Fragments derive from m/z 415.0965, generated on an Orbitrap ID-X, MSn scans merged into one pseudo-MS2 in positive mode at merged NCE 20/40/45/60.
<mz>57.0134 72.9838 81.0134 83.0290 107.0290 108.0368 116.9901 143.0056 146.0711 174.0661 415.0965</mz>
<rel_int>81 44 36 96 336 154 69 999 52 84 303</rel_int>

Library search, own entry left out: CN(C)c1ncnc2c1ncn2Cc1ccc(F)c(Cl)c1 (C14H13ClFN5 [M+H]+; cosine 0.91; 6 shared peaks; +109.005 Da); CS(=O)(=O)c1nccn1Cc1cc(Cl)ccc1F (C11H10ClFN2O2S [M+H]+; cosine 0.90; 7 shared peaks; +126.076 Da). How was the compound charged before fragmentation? [M+H]+. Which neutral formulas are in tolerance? C12H26Cl2FN2O6P (+0.6 ppm), C20H16ClFN4O3 (-0.7 ppm), C11H18ClF2N8O3P (-0.9 ppm), C11H25Cl2FN4O5S (-3.5 ppm); 128 CHNOPSFCl formulas within 5 ppm. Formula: C20H16ClFN4O3. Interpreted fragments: 143.0056 C7H5ClF+, 108.0368 C7H5F+, 107.0290 C7H4F+. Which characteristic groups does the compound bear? benzene ring, aryl fluoride, aryl chloride. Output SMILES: CCOc1ccc(-n2ccn3c(=O)n(Cc4c(F)cccc4Cl)nc3c2=O)cc1.
